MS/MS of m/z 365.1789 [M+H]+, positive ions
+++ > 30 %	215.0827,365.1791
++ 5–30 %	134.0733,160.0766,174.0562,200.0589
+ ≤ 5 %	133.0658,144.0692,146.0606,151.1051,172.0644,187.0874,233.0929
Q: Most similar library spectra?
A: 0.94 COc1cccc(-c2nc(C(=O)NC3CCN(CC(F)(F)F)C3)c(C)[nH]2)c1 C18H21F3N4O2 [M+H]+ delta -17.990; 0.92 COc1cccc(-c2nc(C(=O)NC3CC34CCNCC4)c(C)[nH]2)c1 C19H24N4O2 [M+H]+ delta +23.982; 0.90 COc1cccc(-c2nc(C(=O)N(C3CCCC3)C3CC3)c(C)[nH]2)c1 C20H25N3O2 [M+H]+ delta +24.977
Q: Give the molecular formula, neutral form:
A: C18H22F2N4O2
Q: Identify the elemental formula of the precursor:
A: C18H23F2N4O2+
Q: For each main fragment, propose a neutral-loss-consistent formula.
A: 215.0827 C12H11N2O2+, 151.1051 C6H13F2N2+
Q: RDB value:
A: 9
Q: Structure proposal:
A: COc1cccc(-c2nc(C(=O)NC3CCN(CC(F)F)C3)c(C)[nH]2)c1
Q: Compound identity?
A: N-[1-(2,2-difluoroethyl)pyrrolidin-3-yl]-2-(3-methoxyphenyl)-5-methyl-1H-imidazole-4-carboxamide
Q: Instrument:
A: Bruker timsTOF Pro 2
Q: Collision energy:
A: stepped 20/40/60 eV
Q: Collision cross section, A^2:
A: 193.4
